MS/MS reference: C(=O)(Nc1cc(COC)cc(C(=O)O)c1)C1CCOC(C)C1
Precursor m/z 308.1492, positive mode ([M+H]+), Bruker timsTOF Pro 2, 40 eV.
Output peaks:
97.0651 100 C6H9O+
152.0710 41 C8H10NO2+
150.0556 23 C8H8NO2+
176.0346 23 C9H6NO3+
79.0547 20 C6H7+
190.0502 17 C10H8NO3+
134.0604 16 C8H8NO+
136.0763 16 C8H10NO+
106.0657 15 C7H8N+
164.0711 13 C9H10NO2+
133.0290 13 C8H5O2+
81.0706 11 C6H9+
135.0444 10 C8H7O2+
144.0813 9 C10H10N+
77.0391 9 C6H5+
172.0764 9 C11H10NO+
93.0577 9 C6H7N+
108.0810 8 C7H10N+
121.0527 7 C7H7NO+
186.0921 6 C12H12NO+
Collision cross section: 248.7
